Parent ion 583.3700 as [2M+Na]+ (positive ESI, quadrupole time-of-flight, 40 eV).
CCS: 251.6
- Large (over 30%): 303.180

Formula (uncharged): C14H24N4O2. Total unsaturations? 5.
